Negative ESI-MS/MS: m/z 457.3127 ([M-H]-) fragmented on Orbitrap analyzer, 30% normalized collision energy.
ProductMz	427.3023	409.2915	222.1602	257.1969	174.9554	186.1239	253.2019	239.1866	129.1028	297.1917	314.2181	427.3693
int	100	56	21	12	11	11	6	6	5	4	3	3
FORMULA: C21H42N6O5
NEUTRAL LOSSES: CH2O (formaldehyde) to 427.3023
RDBE: 4
SMILES: CC(C)CC(N)C(=O)NC(CO)C(=O)NC(CCCCN)C(=O)NC(CC(C)C)C(N)=O
NAME: LSKL, Inhibitor of Thrombospondin (TSP-1)
